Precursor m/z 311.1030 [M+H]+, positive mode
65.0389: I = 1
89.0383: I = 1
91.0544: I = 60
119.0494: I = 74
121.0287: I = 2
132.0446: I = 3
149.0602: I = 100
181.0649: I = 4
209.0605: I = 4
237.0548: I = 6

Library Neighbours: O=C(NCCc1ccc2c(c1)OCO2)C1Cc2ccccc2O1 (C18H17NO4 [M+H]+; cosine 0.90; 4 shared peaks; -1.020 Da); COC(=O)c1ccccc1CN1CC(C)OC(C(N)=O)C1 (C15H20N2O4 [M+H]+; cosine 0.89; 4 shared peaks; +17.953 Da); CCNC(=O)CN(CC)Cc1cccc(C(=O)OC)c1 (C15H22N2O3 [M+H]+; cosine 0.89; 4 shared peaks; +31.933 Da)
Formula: C17H14N2O4
Fragments: 209.0605 C14H9O2+; 181.0649 C13H9O+; 149.0602 C9H9O2+; 119.0494 C8H7O+; 91.0544 C7H7+
Groups: ester, methoxy, benzene ring
Smiles: COC(=O)c1ccccc1COc1ccccc1-c1nnco1
Name: methyl 2-{[2-(1,3,4-oxadiazol-2-yl)phenoxy]methyl}benzoate
Instrument: Bruker timsTOF Pro 2
Collision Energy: 40 eV
Ccs: 164.4
